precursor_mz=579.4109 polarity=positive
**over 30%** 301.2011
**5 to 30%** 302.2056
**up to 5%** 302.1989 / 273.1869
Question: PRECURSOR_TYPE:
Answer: [2M+Na]+
Question: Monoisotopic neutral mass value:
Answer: 278.2107
Question: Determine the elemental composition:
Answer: C15H26N4O
Question: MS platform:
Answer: Bruker timsTOF Pro 2
Question: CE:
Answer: stepped 20/40/60 eV
Question: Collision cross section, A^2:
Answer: 260.4
